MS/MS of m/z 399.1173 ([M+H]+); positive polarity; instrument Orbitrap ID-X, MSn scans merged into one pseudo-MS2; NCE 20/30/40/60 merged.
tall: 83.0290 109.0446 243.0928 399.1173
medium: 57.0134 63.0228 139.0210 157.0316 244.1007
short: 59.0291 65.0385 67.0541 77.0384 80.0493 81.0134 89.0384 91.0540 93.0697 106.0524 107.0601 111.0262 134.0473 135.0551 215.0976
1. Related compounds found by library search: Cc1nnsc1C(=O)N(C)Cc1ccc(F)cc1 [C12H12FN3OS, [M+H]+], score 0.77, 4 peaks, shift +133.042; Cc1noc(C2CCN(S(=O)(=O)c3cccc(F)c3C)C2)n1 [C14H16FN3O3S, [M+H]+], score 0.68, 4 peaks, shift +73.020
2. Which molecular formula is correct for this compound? C21H19FN2O3S
3. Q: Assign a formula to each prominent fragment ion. 243.0928 C14H12FN2O+; 157.0316 C7H9O2S+; 139.0210 C7H7OS+; 134.0473 C7H6N2O+; 109.0446 C7H6F+; 106.0524 C6H6N2+; 91.0540 C7H7+; 63.0228 C5H3+
4. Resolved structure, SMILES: Cc1ccc(S(=O)(=O)NN=Cc2ccc(OCc3ccccc3F)cc2)cc1
